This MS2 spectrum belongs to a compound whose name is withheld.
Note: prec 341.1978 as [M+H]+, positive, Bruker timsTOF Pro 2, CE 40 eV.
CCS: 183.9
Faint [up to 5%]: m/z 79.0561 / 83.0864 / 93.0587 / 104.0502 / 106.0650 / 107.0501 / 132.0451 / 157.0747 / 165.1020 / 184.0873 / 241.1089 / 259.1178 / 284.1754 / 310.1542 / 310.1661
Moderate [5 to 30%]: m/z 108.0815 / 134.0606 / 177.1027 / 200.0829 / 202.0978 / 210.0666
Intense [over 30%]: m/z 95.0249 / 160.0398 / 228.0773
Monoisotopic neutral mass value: 340.1899
Annotated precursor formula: C19H25N4O2+
Which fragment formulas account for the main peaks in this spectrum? 228.0773 C12H10N3O2+, 160.0398 C9H6NO2+, 134.0606 C8H8NO+, 108.0815 C7H10N+, 95.0249 C4H3N2O+
m/z 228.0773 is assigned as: C12H10N3O2+
To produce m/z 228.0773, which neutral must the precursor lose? C7H15N
What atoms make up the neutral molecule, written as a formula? C19H24N4O2
Ring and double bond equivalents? 10
Key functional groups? amide; benzene ring; pyrazole
SMILES: CNC(=O)c1cccc(NC(=O)c2cnn(C3CCCCC3)c2)c1C
